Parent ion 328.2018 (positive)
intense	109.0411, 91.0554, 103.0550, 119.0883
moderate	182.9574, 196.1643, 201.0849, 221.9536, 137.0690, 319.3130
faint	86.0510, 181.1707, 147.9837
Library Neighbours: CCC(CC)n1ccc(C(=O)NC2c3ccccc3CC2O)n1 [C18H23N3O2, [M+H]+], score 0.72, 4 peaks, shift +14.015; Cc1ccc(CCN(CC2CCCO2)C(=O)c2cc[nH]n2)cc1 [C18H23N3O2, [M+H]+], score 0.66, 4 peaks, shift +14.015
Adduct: [M+H]+
Neutral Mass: 327.1947
Candidate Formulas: C19H25N3O2 (-0.5 ppm), C11H27ClFN7O (-1.3 ppm), C14H25F4N3O (+3.5 ppm), C17H24F3N3 (+7.0 ppm), C15H21N9 (+7.7 ppm); 26 CHNOPSFCl formulas within 10 ppm
Formula: C19H25N3O2
Smiles: Cc1cccc2c1OCCC2NC(=O)c1cc(C)n(C(C)(C)C)n1
Instrument: Bruker timsTOF Pro 2
Collision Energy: 20/40/60 eV combined
Ccs: 268.8
